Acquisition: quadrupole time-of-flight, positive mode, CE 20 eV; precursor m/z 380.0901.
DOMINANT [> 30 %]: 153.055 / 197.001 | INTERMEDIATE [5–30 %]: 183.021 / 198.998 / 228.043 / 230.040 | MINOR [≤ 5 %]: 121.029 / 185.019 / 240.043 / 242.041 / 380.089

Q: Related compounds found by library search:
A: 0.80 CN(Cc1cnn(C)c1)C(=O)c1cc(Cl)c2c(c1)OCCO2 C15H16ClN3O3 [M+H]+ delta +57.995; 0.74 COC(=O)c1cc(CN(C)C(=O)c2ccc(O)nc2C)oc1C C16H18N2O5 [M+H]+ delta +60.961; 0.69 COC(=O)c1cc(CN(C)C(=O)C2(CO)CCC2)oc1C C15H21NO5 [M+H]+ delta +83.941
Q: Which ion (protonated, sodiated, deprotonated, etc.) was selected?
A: [M+H]+
Q: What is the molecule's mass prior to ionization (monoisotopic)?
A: 379.0823
Q: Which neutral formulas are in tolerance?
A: C18H22NO2PS2 (-0.4 ppm), C11H17F4N3O5S (+0.8 ppm), C18H18ClNO6 (+1.5 ppm); 147 CHNOPSFCl formulas within 10 ppm
Q: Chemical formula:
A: C18H18ClNO6
Q: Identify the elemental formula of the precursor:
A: C18H19ClNO6+
Q: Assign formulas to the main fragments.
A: 228.043 C10H11ClNO3+, 197.001 C9H6ClO3+, 153.055 C8H9O3+
Q: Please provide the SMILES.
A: COC(=O)c1cc(CN(C)C(=O)c2cc(Cl)c3c(c2)OCCO3)oc1C
